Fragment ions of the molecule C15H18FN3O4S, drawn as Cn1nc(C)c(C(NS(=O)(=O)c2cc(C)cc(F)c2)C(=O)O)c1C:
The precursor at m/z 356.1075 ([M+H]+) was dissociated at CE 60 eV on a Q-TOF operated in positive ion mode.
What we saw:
139.087: 23 / 138.103: 24 C7H12N3+ / 124.088: 30 / 121.077: 15 / 111.092: 100 C6H11N2+ / 109.046: 24 C7H6F+ / 107.061: 16 C6H7N2+ / 97.076: 20 C5H9N2+
CCS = 180.7
